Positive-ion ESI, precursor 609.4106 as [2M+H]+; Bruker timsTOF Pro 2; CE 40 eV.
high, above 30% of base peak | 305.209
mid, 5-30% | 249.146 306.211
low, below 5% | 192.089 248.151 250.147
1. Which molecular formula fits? C15H24N6O
2. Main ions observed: 305.209 C15H25N6O+, 249.146 C11H17N6O+
3. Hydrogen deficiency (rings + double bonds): 7
4. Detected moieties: tertiary amine, pyrazole, pyrimidine
5. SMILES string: CC(C)(C)n1ncc2c(=O)[nH]c(N3CCCN(C)CC3)nc21
